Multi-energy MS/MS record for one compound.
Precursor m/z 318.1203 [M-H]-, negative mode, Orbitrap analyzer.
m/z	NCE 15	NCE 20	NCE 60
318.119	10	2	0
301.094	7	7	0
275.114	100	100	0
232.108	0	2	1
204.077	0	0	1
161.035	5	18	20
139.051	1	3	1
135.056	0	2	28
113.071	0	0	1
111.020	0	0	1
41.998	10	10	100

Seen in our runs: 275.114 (C13H15N4O3-) tops the low-energy scan, 41.998 (CNO-) tops the high-energy scan.
{"fragments": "275.114 C13H15N4O3-; 161.035 C8H5N2O2-; 135.056 C7H7N2O-; 41.998 CNO-", "formula": "C14H17N5O4", "smiles": "NC(=O)NC(=O)c1cccc(NC(=O)CN2CCCNC2=O)c1"}
